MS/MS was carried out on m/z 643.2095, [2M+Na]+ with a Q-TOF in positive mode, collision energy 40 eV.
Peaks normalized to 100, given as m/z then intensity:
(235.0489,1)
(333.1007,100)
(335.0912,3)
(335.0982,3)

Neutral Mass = 310.1100
Formula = C13H18N4O3S
